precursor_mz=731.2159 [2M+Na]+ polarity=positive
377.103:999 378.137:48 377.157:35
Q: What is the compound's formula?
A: C18H18N4O2S
Q: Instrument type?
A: Bruker timsTOF Pro 2
Q: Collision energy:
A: 20 eV
Q: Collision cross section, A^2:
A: 261.1
